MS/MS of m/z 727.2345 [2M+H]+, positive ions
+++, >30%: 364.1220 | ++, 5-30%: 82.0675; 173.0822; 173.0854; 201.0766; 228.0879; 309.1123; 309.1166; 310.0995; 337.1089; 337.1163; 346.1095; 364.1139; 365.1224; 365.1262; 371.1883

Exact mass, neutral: 363.1132
What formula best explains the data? C19H14FN5O2
Annotated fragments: 346.1095 C19H13FN5O+, 228.0879 C11H10N5O+
What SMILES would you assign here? O=C(Cc1ccccc1F)Nc1ccc(-n2ncc3c(=O)[nH]cnc32)cc1
Record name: 2-(2-fluorophenyl)-N-(4-{4-oxo-1H,4H,5H-pyrazolo[3,4-d]pyrimidin-1-yl}phenyl)acetamide
Instrument: Bruker timsTOF Pro 2
Energy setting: 60 eV
CCS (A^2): 266.0
